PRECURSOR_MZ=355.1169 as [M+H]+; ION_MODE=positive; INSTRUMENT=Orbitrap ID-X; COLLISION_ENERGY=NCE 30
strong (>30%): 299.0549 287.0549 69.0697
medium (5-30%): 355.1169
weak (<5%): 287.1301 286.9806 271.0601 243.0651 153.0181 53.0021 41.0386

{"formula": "C20H18O6", "smiles": "CC(C)=CCc1cc(-c2coc3cc(O)cc(O)c3c2=O)cc(O)c1O", "name": "Glycyrrhisoflavone"}
